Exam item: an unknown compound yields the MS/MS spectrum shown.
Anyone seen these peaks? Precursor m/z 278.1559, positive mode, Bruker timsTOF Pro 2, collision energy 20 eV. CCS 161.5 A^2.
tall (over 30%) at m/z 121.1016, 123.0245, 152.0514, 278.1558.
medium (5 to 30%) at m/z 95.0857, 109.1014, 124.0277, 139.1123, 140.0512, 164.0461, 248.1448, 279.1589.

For [M+H-H2O]+ the neutral molecule weighs 278.1559 + 17.0033 = 295.1592.
The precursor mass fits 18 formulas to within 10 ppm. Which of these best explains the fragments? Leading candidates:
C16H22FNO3 +2.8 ppm, 89%
C11H23ClFN5O +5.7 ppm, 82%
C10H23FN5O2P +6.3 ppm, 37%
C19H21NO2 +6.6 ppm, 33%
C9H19F2N7O2 +8.0 ppm, 33%
For C16H22FNO3, m/z 248.1448 corresponds to C15H19FNO+; C11H23ClFN5O offers no such fragment.
Looks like C16H22FNO3 is the answer: fragments fit, +2.8 ppm, RDBE 6.
Main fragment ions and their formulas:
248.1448 C15H19FNO+, loss of formaldehyde (CH2O)
152.0514 C8H7FNO+, loss of C8H14O
140.0512 C7H7FNO+, loss of C9H14O
123.0245 C7H4FO+, loss of C9H17NO
121.1016 C9H13+, loss of C7H8FNO2
109.1014 C8H13+, loss of C8H8FNO2
95.0857 C7H11+, loss of C9H10FNO2
We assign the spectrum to 3-fluoro-N-[2-(4-hydroxyoxan-4-yl)-2-methylpropyl]benzamide, formula C16H22FNO3, SMILES CC(C)(CNC(=O)c1cccc(F)c1)C1(O)CCOCC1.
